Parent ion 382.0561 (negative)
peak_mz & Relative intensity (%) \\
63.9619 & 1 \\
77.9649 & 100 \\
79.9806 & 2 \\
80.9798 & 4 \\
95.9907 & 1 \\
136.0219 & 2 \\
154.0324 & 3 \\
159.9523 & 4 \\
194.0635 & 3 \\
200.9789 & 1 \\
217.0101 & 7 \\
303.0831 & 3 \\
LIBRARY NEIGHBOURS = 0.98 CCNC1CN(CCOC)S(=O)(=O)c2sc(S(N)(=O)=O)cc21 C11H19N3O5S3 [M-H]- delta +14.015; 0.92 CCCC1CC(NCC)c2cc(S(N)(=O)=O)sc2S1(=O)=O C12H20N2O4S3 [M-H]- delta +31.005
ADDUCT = [M-H]-
FORMULA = C12H21N3O5S3
FRAGMENTS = 217.0101 C7H9N2O2S2-, 80.9798 C4HS-, 77.9649 NO2S-
CLASS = Organoheterocyclic compounds / Thienothiazines
SMILES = CCNC1CN(CCCOC)S(=O)(=O)c2sc(S(N)(=O)=O)cc21
NAME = Brinzolamide
INSTRUMENT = Orbitrap ID-X
COLLISION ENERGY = 45% (normalized)
